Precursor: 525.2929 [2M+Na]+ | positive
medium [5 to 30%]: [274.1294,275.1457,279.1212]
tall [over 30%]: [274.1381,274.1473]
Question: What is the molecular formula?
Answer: C14H21NO3
Question: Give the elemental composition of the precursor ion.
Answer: C28H42N2NaO6+
Question: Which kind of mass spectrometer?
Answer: Bruker timsTOF Pro 2
Question: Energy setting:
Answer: 40 eV
Question: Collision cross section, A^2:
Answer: 227.8
